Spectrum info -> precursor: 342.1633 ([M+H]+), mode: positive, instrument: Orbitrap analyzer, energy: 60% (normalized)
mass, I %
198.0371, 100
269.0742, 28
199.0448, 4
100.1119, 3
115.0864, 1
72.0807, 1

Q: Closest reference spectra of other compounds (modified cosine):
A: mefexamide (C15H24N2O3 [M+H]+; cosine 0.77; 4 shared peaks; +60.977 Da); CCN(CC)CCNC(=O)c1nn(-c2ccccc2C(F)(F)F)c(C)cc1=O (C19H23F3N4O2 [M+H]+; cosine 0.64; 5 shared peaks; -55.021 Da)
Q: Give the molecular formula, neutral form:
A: C19H23N3OS
Q: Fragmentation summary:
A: 269.0742 C15H13N2OS+, 199.0448 C12H9NS+, 198.0371 C12H8NS+, 100.1119 C6H14N+
Q: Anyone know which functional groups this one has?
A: tertiary amine, urea, benzene ring
Q: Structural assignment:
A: CCN(CC)CCNC(=O)N1c2ccccc2Sc2ccccc21
